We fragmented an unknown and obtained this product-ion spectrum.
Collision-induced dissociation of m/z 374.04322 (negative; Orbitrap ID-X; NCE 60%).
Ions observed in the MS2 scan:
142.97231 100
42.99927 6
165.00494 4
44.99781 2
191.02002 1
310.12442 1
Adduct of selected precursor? [M-H]-
Elemental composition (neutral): C19H15ClFNO2S
Which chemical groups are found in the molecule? carboxylic acid; benzene ring; indole; aryl fluoride; aryl chloride
Tentative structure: O=C(O)CC1CCn2c1c(Sc1ccc(Cl)cc1)c1ccc(F)cc12
